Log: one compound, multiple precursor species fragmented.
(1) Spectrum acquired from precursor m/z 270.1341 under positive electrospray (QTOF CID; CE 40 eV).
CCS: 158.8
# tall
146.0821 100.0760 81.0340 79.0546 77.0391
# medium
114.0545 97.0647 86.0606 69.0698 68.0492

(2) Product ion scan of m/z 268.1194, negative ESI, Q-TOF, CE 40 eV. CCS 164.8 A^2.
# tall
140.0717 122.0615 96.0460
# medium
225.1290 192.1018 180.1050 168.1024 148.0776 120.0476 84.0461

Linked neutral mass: 269.1268 from 270.1341 as [M+H]+; 269.1267 from 268.1194 as [M-H]-
1. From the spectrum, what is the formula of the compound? C13H19NO5
2. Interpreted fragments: from the [M-H]- precursor, 180.1050 C10H14NO2-, 168.1024 C9H14NO2-, 140.0717 C7H10NO2-, 122.0615 C7H8NO-, 96.0460 C5H6NO-
3. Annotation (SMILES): COC1(C(=O)O)CCN(C(=O)C2CC3CCC2O3)C1
